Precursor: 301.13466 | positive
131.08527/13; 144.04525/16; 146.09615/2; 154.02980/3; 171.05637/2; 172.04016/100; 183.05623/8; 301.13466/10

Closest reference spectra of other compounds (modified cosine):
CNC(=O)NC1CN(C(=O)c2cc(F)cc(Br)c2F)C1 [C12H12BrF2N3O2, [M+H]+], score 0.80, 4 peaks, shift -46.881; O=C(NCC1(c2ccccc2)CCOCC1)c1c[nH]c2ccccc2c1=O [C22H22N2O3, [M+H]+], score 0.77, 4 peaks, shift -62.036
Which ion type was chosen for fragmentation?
[M+H]+
So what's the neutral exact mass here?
300.1274
Formula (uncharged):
C17H17FN2O2
What's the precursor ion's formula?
C17H18FN2O2+
Can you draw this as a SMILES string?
COc1cnc(C(=O)N2CCC(c3ccccc3)C2)c(F)c1
Instrument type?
Orbitrap ID-X
CE:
NCE 30
